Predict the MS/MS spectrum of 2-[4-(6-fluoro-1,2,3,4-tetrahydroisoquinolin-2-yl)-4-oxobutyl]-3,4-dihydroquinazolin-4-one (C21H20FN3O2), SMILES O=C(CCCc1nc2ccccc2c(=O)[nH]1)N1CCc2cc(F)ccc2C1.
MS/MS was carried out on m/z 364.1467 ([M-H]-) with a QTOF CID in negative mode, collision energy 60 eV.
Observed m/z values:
Intense (> 30 %): 159.056. Moderate (5–30 %): 141.045 / 171.056. Faint (≤ 5 %): 117.046.
Ion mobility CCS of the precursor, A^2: 186.9
